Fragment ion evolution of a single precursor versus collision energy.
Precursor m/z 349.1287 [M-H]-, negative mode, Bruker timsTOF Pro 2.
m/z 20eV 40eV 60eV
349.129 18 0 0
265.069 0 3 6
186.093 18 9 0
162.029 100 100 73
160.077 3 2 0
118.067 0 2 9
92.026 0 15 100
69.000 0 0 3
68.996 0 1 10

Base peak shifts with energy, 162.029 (C5H3F3N3-) first, then 92.026 (C4H2N3-) at the top of the ramp.
Fragments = 186.093 C12H12NO-, 162.029 C5H3F3N3-, 92.026 C4H2N3-
Formula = C17H17F3N4O
Smiles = C1CC1C(=O)Nc1ccc(C(C)Nc2nccc(C(F)(F)F)n2)cc1
